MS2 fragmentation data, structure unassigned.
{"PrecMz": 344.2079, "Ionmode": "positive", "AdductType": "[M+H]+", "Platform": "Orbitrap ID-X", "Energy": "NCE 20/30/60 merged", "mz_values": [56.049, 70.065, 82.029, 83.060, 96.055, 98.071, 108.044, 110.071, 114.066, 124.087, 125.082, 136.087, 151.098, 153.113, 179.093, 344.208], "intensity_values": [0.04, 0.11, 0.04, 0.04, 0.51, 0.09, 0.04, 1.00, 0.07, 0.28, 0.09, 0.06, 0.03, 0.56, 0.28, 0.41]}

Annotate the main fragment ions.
179.093 C8H11N4O+, 153.113 C7H13N4+, 124.087 C6H10N3+, 110.071 C5H8N3+, 96.055 C4H6N3+
Fragment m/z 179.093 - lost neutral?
C10H15NO
Formula:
C18H25N5O2
What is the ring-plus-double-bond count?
9
What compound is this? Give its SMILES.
CCC(C)Oc1ccc(NC(=O)N2CCCn3nc(N)cc3C2)cc1
